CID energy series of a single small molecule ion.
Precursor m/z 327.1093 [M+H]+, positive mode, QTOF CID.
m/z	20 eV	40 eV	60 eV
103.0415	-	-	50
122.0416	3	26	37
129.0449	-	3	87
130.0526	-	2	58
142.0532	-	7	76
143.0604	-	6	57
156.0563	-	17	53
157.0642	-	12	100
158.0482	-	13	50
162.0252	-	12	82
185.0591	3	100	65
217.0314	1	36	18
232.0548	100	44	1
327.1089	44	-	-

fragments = 232.0548 C11H10N3OS+, 185.0591 C10H7N3O+, 143.0604 C9H7N2+, 122.0416 C4H6F2NO+
formula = C14H16F2N4OS
smiles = CSc1cnn(-c2ccccc2)c1NC(=O)N(C)CC(F)F
name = 3-(2,2-difluoroethyl)-3-methyl-1-[4-(methylsulfanyl)-1-phenyl-1H-pyrazol-5-yl]urea
